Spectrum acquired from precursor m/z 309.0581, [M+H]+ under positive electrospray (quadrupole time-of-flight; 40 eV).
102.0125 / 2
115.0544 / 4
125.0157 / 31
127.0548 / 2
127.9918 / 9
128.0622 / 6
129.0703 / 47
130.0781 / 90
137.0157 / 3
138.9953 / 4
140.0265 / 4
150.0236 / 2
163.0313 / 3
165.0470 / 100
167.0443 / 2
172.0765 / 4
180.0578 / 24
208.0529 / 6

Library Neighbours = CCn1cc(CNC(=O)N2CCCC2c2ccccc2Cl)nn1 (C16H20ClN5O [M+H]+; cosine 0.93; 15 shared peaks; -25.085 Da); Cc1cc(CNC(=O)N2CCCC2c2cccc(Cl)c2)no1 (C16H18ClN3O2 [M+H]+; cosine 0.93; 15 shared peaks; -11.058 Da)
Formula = C13H13ClN4OS
Fragments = 165.0470 C10H10Cl+, 130.0781 C10H10+, 129.0703 C10H9+
Rdbe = 9
Smiles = O=C(Nc1cnns1)N1CCCC1c1ccccc1Cl
